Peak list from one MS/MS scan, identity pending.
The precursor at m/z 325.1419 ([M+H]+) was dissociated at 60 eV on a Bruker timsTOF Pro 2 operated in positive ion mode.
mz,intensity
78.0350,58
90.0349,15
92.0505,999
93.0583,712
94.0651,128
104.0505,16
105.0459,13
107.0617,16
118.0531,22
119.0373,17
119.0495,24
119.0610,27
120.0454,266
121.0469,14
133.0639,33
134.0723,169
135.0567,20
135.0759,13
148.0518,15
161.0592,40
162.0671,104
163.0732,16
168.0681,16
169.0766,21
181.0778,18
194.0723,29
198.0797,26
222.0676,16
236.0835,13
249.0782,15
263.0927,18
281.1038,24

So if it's [M+H]+, the molecule itself is 325.1419 - 1.0073 = 324.1346 Da.
49 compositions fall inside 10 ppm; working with C16H16N6O2 (+3.5 ppm; RDBE 12).
How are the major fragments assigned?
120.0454 C7H6NO+, loss of C9H11N5O
93.0583 C6H7N+, loss of C10H10N5O2
92.0505 C6H6N+, loss of C10H11N5O2
78.0350 C5H4N+, loss of C11H13N5O2
Matched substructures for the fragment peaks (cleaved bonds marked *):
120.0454 *C(=O)c1ccc(C)nc1
93.0583 *c1ccc(C)nc1
92.0505 *c1ccc(C)nc1
78.0350 *c1ccc(*)nc1
We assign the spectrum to N-[4-methoxy-3-(5-methyl-1H-1,2,3,4-tetrazol-1-yl)phenyl]-6-methylpyridine-3-carboxamide, formula C16H16N6O2, SMILES COc1ccc(NC(=O)c2ccc(C)nc2)cc1-n1nnnc1C.
